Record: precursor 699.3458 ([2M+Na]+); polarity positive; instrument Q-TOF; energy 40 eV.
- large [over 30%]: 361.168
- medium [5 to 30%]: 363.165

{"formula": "C16H26N4O2S", "precursor_ion": "C32H52N8NaO4S2+"}
